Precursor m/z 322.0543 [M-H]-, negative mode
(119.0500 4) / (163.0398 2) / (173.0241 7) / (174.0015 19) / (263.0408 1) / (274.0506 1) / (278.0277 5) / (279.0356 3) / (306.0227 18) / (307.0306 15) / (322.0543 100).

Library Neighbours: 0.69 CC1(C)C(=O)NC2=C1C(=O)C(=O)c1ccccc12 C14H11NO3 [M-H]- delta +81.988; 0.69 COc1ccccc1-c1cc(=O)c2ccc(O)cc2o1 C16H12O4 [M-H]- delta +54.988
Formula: C18H13NO3S
Class: 1-benzopyrans
Smiles: CCc1cc2c(=O)c(-c3nc4ccccc4s3)coc2cc1O
Instrument: Orbitrap ID-X
Collision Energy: NCE 20/60 merged
